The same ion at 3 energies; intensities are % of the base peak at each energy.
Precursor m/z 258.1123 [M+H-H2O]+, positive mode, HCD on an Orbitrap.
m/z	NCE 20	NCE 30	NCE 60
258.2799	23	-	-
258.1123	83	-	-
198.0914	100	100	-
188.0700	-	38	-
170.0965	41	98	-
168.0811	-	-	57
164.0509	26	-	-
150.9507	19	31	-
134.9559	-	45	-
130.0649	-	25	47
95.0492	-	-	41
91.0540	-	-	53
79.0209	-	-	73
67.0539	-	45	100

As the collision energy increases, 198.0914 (C13H12NO+) gives way to 67.0539 (C5H7+) as the dominant ion.
Propose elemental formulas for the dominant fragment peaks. 198.0914 C13H12NO+; 188.0700 C11H10NO2+; 170.0965 C12H12N+; 168.0811 C12H10N+; 130.0649 C9H8N+; 95.0492 C6H7O+; 91.0540 C7H7+; 67.0539 C5H7+. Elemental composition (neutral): C15H17NO4. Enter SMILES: O=Cc1ccc(NC(C=CC=CCO)CC(=O)O)cc1.
